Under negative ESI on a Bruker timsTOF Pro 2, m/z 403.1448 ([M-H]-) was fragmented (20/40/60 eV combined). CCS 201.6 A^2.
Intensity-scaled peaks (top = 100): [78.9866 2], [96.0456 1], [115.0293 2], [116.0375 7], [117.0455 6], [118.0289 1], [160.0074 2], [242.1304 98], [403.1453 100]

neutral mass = 404.1518
fragments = 242.1304 C14H16N3O-; 117.0455 C7H5N2-
formula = C19H24N4O4S
rdbe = 10
smiles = O=C(NC1CCS(=O)(=O)C1)c1nc(C(=O)N2CCCCCC2)c2ccccn12
